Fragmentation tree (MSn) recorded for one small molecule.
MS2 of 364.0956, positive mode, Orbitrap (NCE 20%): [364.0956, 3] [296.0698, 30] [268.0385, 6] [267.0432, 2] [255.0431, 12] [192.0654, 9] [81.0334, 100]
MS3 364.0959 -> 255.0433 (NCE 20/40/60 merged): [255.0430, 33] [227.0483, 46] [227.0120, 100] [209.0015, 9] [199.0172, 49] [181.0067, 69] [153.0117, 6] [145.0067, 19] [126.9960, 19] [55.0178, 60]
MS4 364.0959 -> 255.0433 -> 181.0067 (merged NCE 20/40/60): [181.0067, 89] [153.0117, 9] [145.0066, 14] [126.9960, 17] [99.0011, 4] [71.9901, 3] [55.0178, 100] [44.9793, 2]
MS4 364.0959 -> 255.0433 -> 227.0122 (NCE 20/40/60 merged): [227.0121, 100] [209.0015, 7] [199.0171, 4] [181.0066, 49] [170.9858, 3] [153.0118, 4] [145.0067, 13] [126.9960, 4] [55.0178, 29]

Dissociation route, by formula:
C16H18N3O5S+ -(C6H7NO)-> C10H11N2O4S+ -(C3H6O2)-> C7H5N2O2S+
C16H18N3O5S+ -(C6H7NO)-> C10H11N2O4S+ -(C2H4)-> C8H7N2O4S+
adduct: [M+H]+
formula: C16H17N3O5S
name: ethyl 2-({[1-(furan-2-ylmethyl)-5-oxopyrrolidin-3-yl]carbonyl}amino)-1,3-thiazole-4-carboxylate
smiles: CCOC(=O)c1csc(NC(=O)C2CC(=O)N(Cc3ccco3)C2)n1
